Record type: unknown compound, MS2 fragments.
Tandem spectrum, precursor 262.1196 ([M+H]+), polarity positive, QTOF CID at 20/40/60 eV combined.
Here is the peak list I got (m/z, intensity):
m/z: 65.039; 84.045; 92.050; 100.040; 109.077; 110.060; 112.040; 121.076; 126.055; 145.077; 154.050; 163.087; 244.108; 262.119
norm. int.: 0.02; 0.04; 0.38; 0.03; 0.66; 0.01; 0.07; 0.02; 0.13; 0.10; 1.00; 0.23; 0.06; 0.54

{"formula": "C13H15N3O3", "groups": "amide; imide; pyridine", "smiles": "Cc1cccc(NC(=O)CCN2C(=O)CCC2=O)n1", "name": "3-(2,5-dioxopyrrolidin-1-yl)-N-(6-methylpyridin-2-yl)propanamide"}
